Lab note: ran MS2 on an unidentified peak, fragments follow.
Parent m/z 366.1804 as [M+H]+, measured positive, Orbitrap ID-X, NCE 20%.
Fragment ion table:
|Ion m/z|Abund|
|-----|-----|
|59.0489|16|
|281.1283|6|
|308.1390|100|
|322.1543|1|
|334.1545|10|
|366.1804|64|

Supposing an [M+H]+ ion, M works out to 366.1804 - 1.0073 = 365.1731 Da.
Filtering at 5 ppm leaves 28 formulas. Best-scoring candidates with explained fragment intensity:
C16H24ClN7O +0.1 ppm, 100%
C13H27N5O5S -0.5 ppm, 100%
C15H24N7O2P +0.6 ppm, 100%
C21H23N3O3 -2.2 ppm, 100%
Coverage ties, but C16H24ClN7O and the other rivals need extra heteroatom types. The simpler C21H23N3O3 is right (-2.2 ppm; RDBE 12).
The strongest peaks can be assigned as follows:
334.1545 C20H20N3O2+, loss of methanol (CH4O)
308.1390 C18H18N3O2+, loss of C3H6O
281.1283 C17H17N2O2+, loss of C4H7NO
59.0489 C3H7O+, loss of C18H17N3O2
With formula C21H23N3O3, the structure that explains the spectrum is COCCOc1cc(C(=O)N2CCC(C#N)(c3ccccc3)CC2)ccn1.
